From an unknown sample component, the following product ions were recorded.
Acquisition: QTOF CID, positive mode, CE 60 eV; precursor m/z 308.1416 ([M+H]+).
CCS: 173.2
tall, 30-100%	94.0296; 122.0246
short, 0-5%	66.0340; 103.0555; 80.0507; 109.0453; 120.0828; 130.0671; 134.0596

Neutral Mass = 307.1332
Precursor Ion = C15H19FN3O3+
Fragments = 66.0340 C4H4N+
Formula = C15H18FN3O3
Rdbe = 8
Groups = amide; pyridine; pyrrolidine
Smiles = c1cc(C(=O)N2CC(F)CC2C(N)=O)cc(OC2CCC2)n1
